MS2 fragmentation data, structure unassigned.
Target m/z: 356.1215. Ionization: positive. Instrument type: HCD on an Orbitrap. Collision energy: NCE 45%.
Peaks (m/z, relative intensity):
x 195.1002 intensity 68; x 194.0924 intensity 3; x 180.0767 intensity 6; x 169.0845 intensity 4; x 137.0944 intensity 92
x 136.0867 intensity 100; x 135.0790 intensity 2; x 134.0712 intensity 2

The [M+H]+ assignment implies a neutral mass of 356.1215 - 1.0073 = 355.1142 Da.
5 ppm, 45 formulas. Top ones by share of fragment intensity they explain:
C14H13N9O3 +0.2 ppm, 100%
C16H16F3N3O3 -0.4 ppm, 100%
C13H17N5O7 +4.0 ppm, 100%
Equally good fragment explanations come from C16H16F3N3O3 and C14H13N9O3. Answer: C16H16F3N3O3, with -0.4 ppm error and RDBE 9.
Fragment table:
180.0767 C8H10N3O2+, loss of C8H7F3O
137.0944 C7H11N3+, loss of C9H6F3O3
136.0867 C7H10N3+, loss of C9H7F3O3
Fragmentation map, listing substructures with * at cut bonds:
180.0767 *c1nnc2n1CC(C(=O)OC)CC2
137.0944 *Cc1nnc2n1CC(*)CC2
136.0867 *Cc1nnc2n1CC(*)CC2
Formula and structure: C16H16F3N3O3; FC(F)(F)c1cccc(OCc2nnc3n2CC(C(=O)OC)CC3)c1
